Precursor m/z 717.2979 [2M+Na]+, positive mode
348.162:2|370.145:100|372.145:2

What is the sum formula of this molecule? C19H25NO3S
Which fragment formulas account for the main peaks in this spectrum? 370.145 C19H25NNaO3S+
Instrument: Bruker timsTOF Pro 2
Collision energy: 20 eV
Collision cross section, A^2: 250.2
